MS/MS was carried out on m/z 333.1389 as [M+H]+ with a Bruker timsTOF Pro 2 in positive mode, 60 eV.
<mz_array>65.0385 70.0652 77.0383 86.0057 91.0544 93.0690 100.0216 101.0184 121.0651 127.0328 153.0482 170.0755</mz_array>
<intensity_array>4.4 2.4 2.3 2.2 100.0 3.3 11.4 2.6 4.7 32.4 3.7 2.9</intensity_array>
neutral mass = 332.1307
precursor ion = C16H21N4O2S+
fragments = 127.0328 C5H7N2S+, 121.0651 C8H9O+, 91.0544 C7H7+
diagnostic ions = 91.0544 = benzyl/tropylium, 77.0383 = phenyl
formula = C16H20N4O2S
rdbe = 9
groups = methoxy, urea, benzene ring, piperazine, thiazole
name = N-[(2-methoxyphenyl)methyl]-4-(1,3-thiazol-2-yl)piperazine-1-carboxamide
smiles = COc1ccccc1CNC(=O)N1CCN(c2nccs2)CC1
